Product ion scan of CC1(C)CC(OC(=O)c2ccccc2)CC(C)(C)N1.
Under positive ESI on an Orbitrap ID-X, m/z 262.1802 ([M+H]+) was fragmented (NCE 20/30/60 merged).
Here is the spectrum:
- High [>30%]: 58.0649 [C3H8N+],262.1803 [C16H24NO2+]
- Mid [5-30%]: 81.0696 [C6H9+],84.0805 [C5H10N+],105.0333 [C7H5O+],123.1165 [C9H15+],140.1432 [C9H18N+]
- Low [<5%]: 67.0540 [C5H7+],79.0540 [C6H7+],95.0853 [C7H11+]
